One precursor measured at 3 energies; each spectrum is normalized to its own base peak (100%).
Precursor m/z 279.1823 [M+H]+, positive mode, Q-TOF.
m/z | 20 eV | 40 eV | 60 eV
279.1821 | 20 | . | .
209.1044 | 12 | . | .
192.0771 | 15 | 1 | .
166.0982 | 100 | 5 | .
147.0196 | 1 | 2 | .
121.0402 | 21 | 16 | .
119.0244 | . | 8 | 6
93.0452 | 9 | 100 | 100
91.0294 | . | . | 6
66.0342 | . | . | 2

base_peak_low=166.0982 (C8H12N3O+); base_peak_high=93.0452 (C5H5N2+)
Annotate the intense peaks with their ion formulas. 209.1044 C9H13N4O2+; 192.0771 C9H10N3O2+; 166.0982 C8H12N3O+; 121.0402 C6H5N2O+; 93.0452 C5H5N2+. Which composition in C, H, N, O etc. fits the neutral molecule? C14H22N4O2. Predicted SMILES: N(C)(C)C(=O)c1cccc(NC(=O)NC(CC)CC)n1.
